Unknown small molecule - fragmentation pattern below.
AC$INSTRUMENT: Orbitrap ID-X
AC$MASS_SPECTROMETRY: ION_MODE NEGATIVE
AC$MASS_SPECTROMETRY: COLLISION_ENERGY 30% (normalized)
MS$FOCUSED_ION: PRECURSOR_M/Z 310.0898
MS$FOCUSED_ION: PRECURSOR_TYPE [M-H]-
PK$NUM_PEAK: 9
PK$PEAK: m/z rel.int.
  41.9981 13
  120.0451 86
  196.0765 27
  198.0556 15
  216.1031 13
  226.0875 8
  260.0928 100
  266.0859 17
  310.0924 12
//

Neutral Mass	311.0969
Precursor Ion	C15H14F2NO4-
Fragments	260.0928 C14H14NO4-; 216.1031 C13H14NO2-; 198.0556 C12H8NO2-; 196.0765 C13H10NO-; 120.0451 C7H6NO-
Diagnostic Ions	41.9981 = cyanate
Formula	C15H15F2NO4
Rdbe	8
Groups	carboxylic acid, amide, benzene ring
Smiles	O=C(O)c1cccc(C(=O)NCC23OCCCC2C3(F)F)c1
